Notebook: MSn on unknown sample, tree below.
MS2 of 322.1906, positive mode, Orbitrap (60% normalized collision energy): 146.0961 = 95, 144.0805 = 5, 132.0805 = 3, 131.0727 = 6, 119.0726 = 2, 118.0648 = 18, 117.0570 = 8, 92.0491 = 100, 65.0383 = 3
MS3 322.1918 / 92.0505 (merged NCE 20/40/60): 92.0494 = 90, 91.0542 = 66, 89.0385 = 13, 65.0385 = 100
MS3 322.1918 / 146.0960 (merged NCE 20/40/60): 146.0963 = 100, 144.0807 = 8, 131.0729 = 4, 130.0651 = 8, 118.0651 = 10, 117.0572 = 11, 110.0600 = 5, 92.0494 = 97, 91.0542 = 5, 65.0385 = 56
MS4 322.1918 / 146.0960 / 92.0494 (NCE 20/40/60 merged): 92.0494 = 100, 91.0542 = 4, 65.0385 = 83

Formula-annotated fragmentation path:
C20H24N3O+, minus C10H12N2O gives C10H12N+, minus C4H6 gives C6H6N+
ADDUCT	[M+H]+
FORMULA	C20H23N3O
SMILES	c12ccccc1CC(NC(=O)C1(c3cccnc3)CCCC1)C2N
